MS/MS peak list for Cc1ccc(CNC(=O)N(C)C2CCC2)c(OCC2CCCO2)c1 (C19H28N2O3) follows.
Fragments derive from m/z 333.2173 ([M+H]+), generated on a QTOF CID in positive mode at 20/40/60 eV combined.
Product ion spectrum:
83.049 → 19 = C5H7O+
105.070 → 32 = C8H9+
112.076 → 14 = C6H10NO+
123.081 → 16 = C8H11O+
133.102 → 21 = C10H13+
135.081 → 32 = C9H11O+
146.073 → 22 = C10H10O+
159.081 → 32 = C11H11O+
161.097 → 100 = C11H13O+
187.112 → 21 = C13H15O+
205.123 → 72 = C13H17O2+
CCS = 180.8
